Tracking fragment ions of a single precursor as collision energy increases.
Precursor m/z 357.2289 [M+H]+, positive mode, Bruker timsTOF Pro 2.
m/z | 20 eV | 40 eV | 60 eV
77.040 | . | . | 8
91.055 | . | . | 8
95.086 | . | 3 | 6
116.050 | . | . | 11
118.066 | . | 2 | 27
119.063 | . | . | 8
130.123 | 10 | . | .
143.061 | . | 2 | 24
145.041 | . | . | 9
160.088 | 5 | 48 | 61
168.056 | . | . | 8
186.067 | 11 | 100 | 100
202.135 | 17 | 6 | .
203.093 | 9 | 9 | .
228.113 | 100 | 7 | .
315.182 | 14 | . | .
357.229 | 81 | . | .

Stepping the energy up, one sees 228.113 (C13H14N3O+) lose its lead to 186.067 (C10H8N3O+).
{"fragments": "315.182 C17H23N4O2+, 228.113 C13H14N3O+, 202.135 C12H16N3+, 186.067 C10H8N3O+, 160.088 C9H10N3+, 143.061 C9H7N2+, 130.123 C7H16NO+, 118.066 C8H8N+", "formula": "C20H28N4O2", "smiles": "CC(C)n1nc(-c2ccccc2)cc1NC(=O)NC1CCC(CO)CC1"}
